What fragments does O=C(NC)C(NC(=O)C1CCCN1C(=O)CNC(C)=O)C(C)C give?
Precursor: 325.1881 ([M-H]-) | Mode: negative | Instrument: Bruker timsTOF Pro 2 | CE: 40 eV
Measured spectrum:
strong (>30%): 129.1036 226.1562
medium (5-30%): 112.0284 155.0828 167.1193 183.1011 195.1137
weak (<5%): 139.0888
